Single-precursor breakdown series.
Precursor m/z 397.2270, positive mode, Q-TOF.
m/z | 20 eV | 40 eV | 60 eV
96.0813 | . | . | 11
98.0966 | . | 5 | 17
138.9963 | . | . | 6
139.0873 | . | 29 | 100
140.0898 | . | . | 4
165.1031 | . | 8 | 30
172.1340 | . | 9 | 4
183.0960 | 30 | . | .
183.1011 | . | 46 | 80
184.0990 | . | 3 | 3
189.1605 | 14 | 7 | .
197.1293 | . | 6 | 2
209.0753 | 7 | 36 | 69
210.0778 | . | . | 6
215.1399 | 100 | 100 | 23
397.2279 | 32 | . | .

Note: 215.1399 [C10H19N2O3+] is the top peak at low CE, replaced by 139.0873 [C7H11N2O+] once the energy is high.
{"adduct": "[M+H]+", "formula": "C19H32N4O3S", "smiles": "C1CCCc2sc(NC(=O)NC3CCN(CC(O)COC)CC3)nc2CC1"}
